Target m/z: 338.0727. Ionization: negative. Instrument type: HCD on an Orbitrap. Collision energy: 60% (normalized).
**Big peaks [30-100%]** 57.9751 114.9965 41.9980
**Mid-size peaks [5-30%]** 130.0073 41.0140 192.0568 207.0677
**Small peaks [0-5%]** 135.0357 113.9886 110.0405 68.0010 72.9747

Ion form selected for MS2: [M-H]-
Chemical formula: C13H14FN5O3S
Structurally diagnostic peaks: 41.9980 = cyanate
Best-matching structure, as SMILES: CNC(=O)NC(=O)CSc1nnc(CNc2ccc(F)cc2)o1
Title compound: N-[({5-[(4-fluoroanilino)methyl]-1,3,4-oxadiazol-2-yl}sulfanyl)acetyl]-N'-methylurea
